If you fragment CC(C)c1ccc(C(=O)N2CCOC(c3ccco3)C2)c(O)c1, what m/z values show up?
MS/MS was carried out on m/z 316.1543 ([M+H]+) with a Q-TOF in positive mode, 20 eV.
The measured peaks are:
ProductMz:
154.087 156.066 159.081 163.076 180.067 187.076 201.128 229.123 248.129 274.108 298.145 316.155
Relative intensity:
100 8 4 99 8 6 16 27 20 5 7 51
